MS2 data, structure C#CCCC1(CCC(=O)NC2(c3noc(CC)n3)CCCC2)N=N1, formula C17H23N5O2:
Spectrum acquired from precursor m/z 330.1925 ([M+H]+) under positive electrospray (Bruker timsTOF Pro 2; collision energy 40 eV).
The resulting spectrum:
[67.054 / 31; 77.039 / 57; 79.054 / 17; 82.065 / 13; 84.081 / 68; 91.054 / 38; 92.052 / 12; 93.070 / 14; 94.065 / 8; 95.085 / 10; 109.076 / 100; 165.103 / 57]
